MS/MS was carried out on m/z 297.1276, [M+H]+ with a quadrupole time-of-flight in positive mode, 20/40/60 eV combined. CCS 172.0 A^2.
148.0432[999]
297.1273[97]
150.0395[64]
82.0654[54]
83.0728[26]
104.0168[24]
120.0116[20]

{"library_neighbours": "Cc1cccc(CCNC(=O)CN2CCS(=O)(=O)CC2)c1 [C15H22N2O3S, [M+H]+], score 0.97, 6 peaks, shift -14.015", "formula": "C14H20N2O3S", "precursor_ion": "C14H21N2O3S+", "fragments": "148.0432 C5H10NO2S+; 82.0654 C5H8N+", "smiles": "Cc1cccc(C)c1NC(=O)CN1CCS(=O)(=O)CC1"}
